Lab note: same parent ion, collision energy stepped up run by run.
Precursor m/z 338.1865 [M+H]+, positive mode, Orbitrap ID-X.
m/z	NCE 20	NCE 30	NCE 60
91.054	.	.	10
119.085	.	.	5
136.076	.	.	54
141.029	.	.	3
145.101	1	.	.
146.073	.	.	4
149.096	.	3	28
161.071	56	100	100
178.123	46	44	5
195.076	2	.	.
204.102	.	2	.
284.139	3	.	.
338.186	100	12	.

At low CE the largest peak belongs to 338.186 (C20H24N3O2+); by high CE, 161.071 (C9H9N2O+) is largest.
Which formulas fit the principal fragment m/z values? 178.123 C11H16NO+; 161.071 C9H9N2O+; 149.096 C10H13O+; 91.054 C7H7+. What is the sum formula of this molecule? C20H23N3O2. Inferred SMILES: COc1ccc2c(c1)CCN(C(=O)Nc1ccc3c(n1)CCC3)CC2.
